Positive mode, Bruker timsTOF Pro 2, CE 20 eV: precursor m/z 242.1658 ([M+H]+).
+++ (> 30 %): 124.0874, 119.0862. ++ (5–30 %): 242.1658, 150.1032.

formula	C15H19N3
smiles	Cc1cc(C)nc(NC(C)c2ccccc2C)n1
